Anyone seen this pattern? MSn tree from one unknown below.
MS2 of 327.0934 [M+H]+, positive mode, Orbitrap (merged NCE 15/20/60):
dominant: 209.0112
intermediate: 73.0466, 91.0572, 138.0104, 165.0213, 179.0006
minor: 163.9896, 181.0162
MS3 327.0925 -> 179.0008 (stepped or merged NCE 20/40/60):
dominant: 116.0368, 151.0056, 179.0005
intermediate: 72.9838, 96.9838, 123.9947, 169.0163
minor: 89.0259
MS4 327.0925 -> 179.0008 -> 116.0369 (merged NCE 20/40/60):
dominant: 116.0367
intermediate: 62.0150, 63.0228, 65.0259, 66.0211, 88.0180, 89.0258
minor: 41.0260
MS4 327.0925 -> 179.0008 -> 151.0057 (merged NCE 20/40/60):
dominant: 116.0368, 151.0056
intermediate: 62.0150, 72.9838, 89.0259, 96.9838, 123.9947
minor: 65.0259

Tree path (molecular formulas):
C14H20ClN2O3Si+ -(C6H16O2Si)-> C8H4ClN2O+ -(CClO)-> C7H4N2+
C14H20ClN2O3Si+ -(C6H16O2Si)-> C8H4ClN2O+ -(CO)-> C7H4ClN2+
{"formula": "C14H19ClN2O3Si", "smiles": "C[Si](C)(C)CCOCn1ccc2c(Cl)c(C(=O)O)cnc21"}
